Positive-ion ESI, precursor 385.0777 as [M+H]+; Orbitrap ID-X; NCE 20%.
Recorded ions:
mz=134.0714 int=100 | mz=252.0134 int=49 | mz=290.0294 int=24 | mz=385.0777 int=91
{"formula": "C17H17BrN6", "smiles": "Cc1nc2nc(NC3CN(c4cnccn4)C3)ccc2c(C)c1Br"}
